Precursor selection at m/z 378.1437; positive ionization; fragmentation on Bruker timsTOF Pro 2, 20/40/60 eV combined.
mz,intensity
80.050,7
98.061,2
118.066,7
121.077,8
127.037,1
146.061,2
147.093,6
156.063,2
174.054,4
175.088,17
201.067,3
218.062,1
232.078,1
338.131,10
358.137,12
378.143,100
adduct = [M+H-H2O]+
formula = C21H21N3O5
smiles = COC(=O)CNC(=O)c1ccc(NC(=O)c2ccc3c(c2)CCN3C(C)=O)cc1
name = methyl 2-{[4-(1-acetyl-2,3-dihydro-1H-indole-5-amido)phenyl]formamido}acetate
